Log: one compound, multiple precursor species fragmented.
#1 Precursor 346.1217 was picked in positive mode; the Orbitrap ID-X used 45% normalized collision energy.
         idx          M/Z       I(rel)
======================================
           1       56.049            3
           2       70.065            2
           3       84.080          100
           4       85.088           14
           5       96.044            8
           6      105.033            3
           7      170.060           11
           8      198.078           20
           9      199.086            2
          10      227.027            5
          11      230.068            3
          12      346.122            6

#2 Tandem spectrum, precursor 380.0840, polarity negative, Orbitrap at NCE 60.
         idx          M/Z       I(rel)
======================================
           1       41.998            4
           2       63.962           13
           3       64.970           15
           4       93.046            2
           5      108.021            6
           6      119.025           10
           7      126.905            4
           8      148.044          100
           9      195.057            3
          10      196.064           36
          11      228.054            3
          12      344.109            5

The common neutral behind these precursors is 345.1144 from 346.1217 as [M+H]+, 345.1146 from 380.0840 as [M+Cl]-.
Question: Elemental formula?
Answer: C17H19N3O3S
Question: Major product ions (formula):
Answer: from the [M+Cl]- precursor, 344.109 C17H18N3O3S-, 148.044 C5H10NO2S-, 119.025 C6H3N2O-, 64.970 HO2S-, 63.962 O2S-
Question: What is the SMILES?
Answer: O=C(Nc1cccnc1)c1cccc(S(=O)(=O)N2CCCCC2)c1
